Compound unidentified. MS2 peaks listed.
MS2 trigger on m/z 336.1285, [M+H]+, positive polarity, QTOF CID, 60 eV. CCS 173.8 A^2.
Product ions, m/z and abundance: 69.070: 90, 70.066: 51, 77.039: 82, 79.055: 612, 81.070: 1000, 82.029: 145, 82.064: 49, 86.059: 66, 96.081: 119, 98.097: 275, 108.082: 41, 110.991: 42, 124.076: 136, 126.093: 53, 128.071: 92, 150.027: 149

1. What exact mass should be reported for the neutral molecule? 335.1205
2. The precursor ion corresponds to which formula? C12H17F3N5O3+
3. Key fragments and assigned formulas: 150.027 C4H3F3N3+, 98.097 C6H12N+, 82.029 C4H4NO+, 81.070 C6H9+, 79.055 C6H7+
4. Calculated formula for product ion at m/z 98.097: C6H12N+
5. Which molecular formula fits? C12H16F3N5O3
6. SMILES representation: C(=O)(NCc1nc(C(F)(F)F)n[nH]1)N1CCC(C(=O)O)C(C)C1
7. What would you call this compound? 3-methyl-1-({[3-(trifluoromethyl)-1H-1,2,4-triazol-5-yl]methyl}carbamoyl)piperidine-4-carboxylic acid
